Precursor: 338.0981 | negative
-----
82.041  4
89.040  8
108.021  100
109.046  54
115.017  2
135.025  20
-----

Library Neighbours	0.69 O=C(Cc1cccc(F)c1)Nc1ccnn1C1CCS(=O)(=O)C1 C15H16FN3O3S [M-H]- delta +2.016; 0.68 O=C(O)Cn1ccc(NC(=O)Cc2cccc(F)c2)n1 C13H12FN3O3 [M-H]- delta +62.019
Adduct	[M-H]-
Neutral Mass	339.1053
Formula	C15H18FN3O3S
Groups	amide; sulfone; benzene ring; pyrazole; aryl fluoride
Smiles	c1(F)cccc(CC(=O)Nc2ccn(CCS(=O)(=O)CC)n2)c1
Instrument	Bruker timsTOF Pro 2
Collision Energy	60 eV
Ccs	179.6
